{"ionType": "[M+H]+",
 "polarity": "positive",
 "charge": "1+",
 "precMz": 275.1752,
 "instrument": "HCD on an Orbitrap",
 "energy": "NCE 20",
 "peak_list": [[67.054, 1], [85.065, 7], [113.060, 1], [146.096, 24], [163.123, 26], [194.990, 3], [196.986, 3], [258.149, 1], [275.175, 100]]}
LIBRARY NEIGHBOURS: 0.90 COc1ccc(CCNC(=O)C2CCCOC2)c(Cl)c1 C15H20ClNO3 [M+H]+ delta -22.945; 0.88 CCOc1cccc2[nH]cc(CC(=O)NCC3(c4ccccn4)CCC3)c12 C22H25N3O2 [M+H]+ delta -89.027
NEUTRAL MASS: 274.1681
FORMULA: C16H22N2O2
GROUPS: amide; primary amine; benzene ring; pyrrolidine
SMILES: NC1CN(C(=O)C2CCOCC2)CC1c1ccccc1
